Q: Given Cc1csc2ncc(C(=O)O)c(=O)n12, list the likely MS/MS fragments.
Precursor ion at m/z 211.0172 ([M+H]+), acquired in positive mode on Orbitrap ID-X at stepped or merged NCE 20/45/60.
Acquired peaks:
- MAJOR, > 30 %: 211.0172 [C8H7N2O3S+],143.0271,193.0066 [C8H5N2O2S+]
- MODERATE, 5–30 %: 125.0165 [C5H5N2S+],98.0055,70.9946
